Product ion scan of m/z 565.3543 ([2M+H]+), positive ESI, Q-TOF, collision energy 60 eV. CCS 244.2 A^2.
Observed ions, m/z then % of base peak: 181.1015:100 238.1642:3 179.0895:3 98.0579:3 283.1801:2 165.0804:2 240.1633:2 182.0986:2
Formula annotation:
C18H22N2O
Looking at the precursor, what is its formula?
C36H45N4O2+
Number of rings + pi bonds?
9
Candidate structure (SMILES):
Cc1cccc(-c2cccc(CNC(=O)C(C)(C)N)c2)c1
